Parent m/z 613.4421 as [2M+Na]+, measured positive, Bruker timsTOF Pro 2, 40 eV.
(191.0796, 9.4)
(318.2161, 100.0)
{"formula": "C16H29N3O2", "fragments": "318.2161 C16H29N3NaO2+, 191.0796 C8H12N2NaO2+", "rdbe": "4", "groups": "amide; urea; piperidine", "smiles": "CC1CCC(N(C)C(=O)NCC(=O)N2CCCCC2)CC1", "name": "3-methyl-3-(4-methylcyclohexyl)-1-[2-oxo-2-(piperidin-1-yl)ethyl]urea"}
